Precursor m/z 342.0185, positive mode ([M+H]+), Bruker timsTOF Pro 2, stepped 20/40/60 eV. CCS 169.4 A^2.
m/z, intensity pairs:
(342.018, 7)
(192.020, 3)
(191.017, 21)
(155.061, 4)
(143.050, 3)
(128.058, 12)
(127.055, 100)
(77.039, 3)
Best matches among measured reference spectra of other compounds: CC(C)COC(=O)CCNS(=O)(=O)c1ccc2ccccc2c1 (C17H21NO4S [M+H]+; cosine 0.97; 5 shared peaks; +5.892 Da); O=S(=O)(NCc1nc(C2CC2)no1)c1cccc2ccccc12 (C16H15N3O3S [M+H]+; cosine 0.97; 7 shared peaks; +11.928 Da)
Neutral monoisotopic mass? 341.0104
Formula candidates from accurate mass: C13H9F2N3O2S2 (+2.3 ppm), C9H18Cl2FNO3S2 (+6.8 ppm), C14H8N5O2PS (-7.1 ppm); 106 CHNOPSFCl formulas within 10 ppm
Q: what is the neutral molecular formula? C13H9F2N3O2S2
Main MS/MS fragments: 191.017 C10H7O2S+; 127.055 C10H7+
What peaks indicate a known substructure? 77.039 = phenyl
Functional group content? sulfonamide; benzene ring
Propose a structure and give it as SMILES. C(F)(F)c1nnc(NS(=O)(=O)c2cccc3ccccc23)s1
